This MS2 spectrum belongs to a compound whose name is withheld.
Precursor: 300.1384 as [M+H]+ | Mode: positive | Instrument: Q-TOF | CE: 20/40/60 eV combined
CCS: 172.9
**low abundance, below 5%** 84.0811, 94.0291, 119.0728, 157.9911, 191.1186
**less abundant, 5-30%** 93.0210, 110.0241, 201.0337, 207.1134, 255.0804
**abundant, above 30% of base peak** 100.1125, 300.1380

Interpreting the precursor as [M+H]+ gives M = 300.1384 - 1.0073, i.e. 299.1311 Da.
Within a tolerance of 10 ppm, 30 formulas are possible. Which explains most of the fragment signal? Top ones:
C11H15F2N7O +1.7 ppm, 98%
C13H21N3O3S +2.5 ppm, 100%
C8H22ClN7OS +5.4 ppm, 97%
m/z 157.9911 fits C5H4NO3S+ from C13H21N3O3S but has no sub-formula in C11H15F2N7O.
On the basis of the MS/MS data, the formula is C13H21N3O3S (+2.5 ppm; 5 rings and double bonds).
My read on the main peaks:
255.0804 C11H15N2O3S+, loss of dimethylamine or ethylamine (C2H7N)
201.0337 C7H9N2O3S+, loss of C6H13N
191.1186 C11H15N2O+, loss of C2H7NO2S
100.1125 C6H14N+, loss of C7H8N2O3S
93.0210 C5H3NO+, loss of C8H19N2O2S
Proposed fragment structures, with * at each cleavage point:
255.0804 *S(=O)(=O)c1c[nH]c(C(=O)N(CC)CC(=C)C)c1
201.0337 *C(=O)c1cc(S(=O)(=O)N(C)C)c[nH]1
191.1186 *c1c[nH]c(C(=O)N(CC)CC(=C)C)c1
100.1125 *N(CC)CC(=C)C
The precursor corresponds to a C13H21N3O3S species with structure C=C(C)CN(CC)C(=O)c1cc(S(=O)(=O)N(C)C)c[nH]1.
